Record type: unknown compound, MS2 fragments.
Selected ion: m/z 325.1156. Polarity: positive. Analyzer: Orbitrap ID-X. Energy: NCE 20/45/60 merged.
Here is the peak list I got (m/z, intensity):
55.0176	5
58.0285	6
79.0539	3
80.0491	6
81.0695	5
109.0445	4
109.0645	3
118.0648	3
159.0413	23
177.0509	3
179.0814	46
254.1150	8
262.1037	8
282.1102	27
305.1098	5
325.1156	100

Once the [M+H]+ adduct is accounted for, M = 325.1156 - 1.0073 = 324.1083 Da.
Only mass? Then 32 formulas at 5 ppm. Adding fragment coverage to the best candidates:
C14H12N8O2 0.0 ppm, 93%
C16H15F3N2O2 -0.7 ppm, 100%
C11H13FN8O3 -3.5 ppm, 98%
C13H16F4N2O3 -4.3 ppm, 88%
Top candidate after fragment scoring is C16H15F3N2O2 at -0.7 ppm with RDBE 9.
Diagnostic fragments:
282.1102 C15H15F3NO+, loss of isocyanic acid (CHNO)
262.1037 C15H14F2NO+, loss of CH2FNO
254.1150 C14H15F3N+, loss of C2HNO2
179.0814 C9H11N2O2+, loss of C7H5F3
159.0413 C8H6F3+, loss of C8H10N2O2
Substructures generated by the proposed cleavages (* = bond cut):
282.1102 *C(C1=C(N(*)C)CCCC1=O)c1cccc(C(F)(F)F)c1
179.0814 *C1NC(=O)N(C)C2=C1C(=O)CCC2
159.0413 *C(*)c1cccc(C(F)(F)F)c1
Output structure CN1C(=O)NC(c2cccc(C(F)(F)F)c2)C2=C1CCCC2=O, formula C16H15F3N2O2.
The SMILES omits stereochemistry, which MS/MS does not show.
